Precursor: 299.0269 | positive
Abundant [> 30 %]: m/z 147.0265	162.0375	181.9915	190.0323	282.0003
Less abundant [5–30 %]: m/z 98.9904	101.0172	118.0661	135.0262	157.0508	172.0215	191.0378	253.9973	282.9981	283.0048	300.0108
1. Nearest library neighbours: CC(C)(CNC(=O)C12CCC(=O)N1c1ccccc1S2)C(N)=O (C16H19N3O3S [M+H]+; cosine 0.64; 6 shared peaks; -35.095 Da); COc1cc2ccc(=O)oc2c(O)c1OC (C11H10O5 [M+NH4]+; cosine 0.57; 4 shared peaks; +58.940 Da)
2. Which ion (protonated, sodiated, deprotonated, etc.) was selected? [M+H]+
3. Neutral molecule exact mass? 298.0194
4. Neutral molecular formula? C10H10N4O3S2
5. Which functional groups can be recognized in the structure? amide; sulfonamide; benzene ring
6. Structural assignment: Cc1nnsc1C(=O)Nc1ccc(S(N)(=O)=O)cc1
7. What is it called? 4-methyl-N-(4-sulfamoylphenyl)-1,2,3-thiadiazole-5-carboxamide
8. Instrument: Bruker timsTOF Pro 2
9. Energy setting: 20 eV
10. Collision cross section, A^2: 167.6
